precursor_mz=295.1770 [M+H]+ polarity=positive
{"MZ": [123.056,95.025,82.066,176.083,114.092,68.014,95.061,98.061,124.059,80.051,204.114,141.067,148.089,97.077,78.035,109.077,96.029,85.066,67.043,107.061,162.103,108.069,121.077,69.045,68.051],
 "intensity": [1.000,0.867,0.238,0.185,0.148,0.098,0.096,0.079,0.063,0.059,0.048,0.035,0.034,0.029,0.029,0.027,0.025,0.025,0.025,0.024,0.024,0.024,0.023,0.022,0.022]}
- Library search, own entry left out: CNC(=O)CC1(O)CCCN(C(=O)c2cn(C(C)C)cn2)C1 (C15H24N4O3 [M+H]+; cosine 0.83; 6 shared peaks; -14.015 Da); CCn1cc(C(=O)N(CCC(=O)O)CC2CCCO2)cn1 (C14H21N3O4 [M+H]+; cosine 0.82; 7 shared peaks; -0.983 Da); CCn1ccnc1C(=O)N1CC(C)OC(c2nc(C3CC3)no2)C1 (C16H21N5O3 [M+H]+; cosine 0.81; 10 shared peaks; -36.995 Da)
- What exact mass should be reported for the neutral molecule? 294.1692
- Molecular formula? C14H22N4O3
- Formula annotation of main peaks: 176.083 C9H10N3O+, 123.056 C6H7N2O+, 114.092 C6H12NO+, 98.061 C5H8NO+, 95.061 C5H7N2+, 95.025 C4H3N2O+, 82.066 C5H8N+, 68.014 C3H2NO+
- Calc. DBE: 6
- Which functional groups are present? amide; methoxy; pyrrolidine; imidazole
- Which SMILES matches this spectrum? CCn1ccnc1C(=O)N1CCCC1(COC)C(=O)NC
- Name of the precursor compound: 1-(1-ethyl-1H-imidazole-2-carbonyl)-2-(methoxymethyl)-N-methylpyrrolidine-2-carboxamide
- Instrument: Bruker timsTOF Pro 2
- Collision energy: 60 eV
- CCS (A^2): 163.2
